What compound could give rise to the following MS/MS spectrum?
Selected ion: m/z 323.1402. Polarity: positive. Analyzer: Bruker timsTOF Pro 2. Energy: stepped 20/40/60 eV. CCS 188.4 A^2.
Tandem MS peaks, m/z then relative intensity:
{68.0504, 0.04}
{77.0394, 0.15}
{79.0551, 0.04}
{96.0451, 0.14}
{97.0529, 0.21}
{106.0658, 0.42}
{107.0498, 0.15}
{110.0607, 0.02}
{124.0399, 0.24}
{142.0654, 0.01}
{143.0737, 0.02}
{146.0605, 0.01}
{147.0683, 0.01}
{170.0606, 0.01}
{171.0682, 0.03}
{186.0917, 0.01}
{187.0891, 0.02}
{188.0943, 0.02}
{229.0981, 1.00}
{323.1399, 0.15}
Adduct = [M+H]+
Formula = C19H18N2O3
Smiles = Cc1nc(C)c(C(=O)Nc2ccc(COc3ccccc3)cc2)o1
